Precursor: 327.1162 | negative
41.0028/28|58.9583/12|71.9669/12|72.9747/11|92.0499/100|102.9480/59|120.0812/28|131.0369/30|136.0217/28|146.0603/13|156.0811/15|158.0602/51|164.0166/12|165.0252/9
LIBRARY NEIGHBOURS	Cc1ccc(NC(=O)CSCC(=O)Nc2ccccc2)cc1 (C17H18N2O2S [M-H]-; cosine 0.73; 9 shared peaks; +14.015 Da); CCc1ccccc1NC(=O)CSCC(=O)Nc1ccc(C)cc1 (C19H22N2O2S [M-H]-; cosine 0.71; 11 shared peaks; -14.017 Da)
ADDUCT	[M-H]-
FORMULA	C18H20N2O2S
PRECURSOR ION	C18H19N2O2S-
GROUPS	amide; thioether; benzene ring
SMILES	Cc1ccc(NC(=O)CSCC(=O)Nc2ccccc2)c(C)c1
INSTRUMENT	Orbitrap ID-X
COLLISION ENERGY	60% (normalized)
